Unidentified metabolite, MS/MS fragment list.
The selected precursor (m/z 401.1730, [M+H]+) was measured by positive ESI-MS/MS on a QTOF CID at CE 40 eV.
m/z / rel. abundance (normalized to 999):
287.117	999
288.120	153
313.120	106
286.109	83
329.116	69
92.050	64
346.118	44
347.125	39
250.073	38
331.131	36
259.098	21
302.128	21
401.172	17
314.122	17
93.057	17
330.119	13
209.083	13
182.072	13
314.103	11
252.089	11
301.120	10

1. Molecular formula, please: C22H20N6O2
2. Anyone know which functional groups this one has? amide; pyridine; pyrazole
3. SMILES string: O=C(NOCC1CC1)c1cc(-c2cccnc2)nc2c1cnn2Cc1cccnc1
